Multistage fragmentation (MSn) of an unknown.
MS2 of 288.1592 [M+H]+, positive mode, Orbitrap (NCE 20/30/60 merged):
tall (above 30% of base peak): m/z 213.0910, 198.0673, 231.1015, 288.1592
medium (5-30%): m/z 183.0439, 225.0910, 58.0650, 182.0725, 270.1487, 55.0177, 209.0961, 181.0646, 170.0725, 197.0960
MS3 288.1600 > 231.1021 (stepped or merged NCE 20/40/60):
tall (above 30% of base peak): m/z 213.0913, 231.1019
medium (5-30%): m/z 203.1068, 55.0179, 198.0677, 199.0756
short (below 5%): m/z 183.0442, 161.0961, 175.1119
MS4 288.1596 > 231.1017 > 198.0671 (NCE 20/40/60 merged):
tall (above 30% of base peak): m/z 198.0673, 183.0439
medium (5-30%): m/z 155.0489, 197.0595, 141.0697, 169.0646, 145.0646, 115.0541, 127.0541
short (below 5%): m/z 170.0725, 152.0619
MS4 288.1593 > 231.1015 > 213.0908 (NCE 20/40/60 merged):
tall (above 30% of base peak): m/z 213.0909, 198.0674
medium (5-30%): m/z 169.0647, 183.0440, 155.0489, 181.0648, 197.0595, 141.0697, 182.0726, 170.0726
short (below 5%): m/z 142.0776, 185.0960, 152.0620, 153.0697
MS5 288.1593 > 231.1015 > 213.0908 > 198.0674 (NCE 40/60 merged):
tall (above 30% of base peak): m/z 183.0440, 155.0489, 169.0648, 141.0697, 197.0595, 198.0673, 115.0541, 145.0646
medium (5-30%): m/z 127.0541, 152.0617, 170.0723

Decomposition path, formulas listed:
C17H22NO3+ -(C3H7N)-> C14H15O3+ -(CH5O)-> C13H10O2+
C17H22NO3+ -(C3H7N)-> C14H15O3+ -(H2O)-> C14H13O2+ -(CH3)-> C13H10O2+
- Formula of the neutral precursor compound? C17H21NO3
- Which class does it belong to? Alkaloids and derivatives > Amaryllidaceae alkaloids > Galanthamine-type amaryllidaceae alkaloids
- Compound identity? galanthamine
- Structure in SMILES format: O1c2c(OC)ccc3c2C2(C=CC(O)CC12)CCN(C)C3
